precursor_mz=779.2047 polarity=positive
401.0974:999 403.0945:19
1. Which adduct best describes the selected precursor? [2M+Na]+
2. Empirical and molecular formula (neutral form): C18H22N2O3S2
3. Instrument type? Bruker timsTOF Pro 2
4. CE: 40 eV
5. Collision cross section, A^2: 278.0
